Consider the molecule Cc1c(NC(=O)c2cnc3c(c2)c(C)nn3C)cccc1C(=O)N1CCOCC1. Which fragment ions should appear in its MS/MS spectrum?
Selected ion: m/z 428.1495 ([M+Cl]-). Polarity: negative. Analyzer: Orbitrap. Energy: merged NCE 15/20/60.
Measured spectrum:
41.998 (3) (CNO-)
122.025 (2)
132.045 (4) (C8H6NO-)
140.999 (4) (C9HO2-)
146.072 (27) (C8H8N3-)
153.011 (3)
167.986 (58)
176.036 (5)
206.039 (6)
208.018 (6)
236.049 (2)
245.094 (3) (C13H13N2O3-)
301.019 (4)
302.027 (10)
374.163 (3) (C21H20N5O2-)
382.013 (67)
392.173 (100) (C21H22N5O3-)
